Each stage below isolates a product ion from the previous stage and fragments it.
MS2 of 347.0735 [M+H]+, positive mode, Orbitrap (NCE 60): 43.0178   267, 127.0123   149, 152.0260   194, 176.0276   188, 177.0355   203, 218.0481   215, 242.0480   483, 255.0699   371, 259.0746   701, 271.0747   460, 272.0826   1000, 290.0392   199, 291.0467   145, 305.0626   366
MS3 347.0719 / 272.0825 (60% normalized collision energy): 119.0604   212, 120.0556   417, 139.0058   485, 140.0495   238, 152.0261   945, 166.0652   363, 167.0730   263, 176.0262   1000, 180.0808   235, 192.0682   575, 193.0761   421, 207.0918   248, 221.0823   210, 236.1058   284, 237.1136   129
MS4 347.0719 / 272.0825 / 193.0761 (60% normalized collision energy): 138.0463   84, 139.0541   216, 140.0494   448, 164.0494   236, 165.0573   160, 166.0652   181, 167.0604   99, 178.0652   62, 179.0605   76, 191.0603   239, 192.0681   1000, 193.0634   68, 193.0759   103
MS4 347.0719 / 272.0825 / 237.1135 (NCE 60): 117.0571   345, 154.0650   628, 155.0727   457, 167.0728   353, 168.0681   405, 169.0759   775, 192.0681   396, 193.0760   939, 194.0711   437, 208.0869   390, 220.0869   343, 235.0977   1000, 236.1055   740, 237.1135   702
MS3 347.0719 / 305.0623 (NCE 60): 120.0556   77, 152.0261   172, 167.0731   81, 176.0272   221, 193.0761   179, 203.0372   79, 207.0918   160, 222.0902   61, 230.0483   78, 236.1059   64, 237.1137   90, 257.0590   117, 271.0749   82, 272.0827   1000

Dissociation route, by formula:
C16H16ClN4OS+, minus C2H2O gives C14H14ClN4S+
{"formula": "C16H15ClN4OS", "smiles": "CC(=O)CSc1nnc(C)c2c(C)n(-c3ccccc3Cl)nc12"}
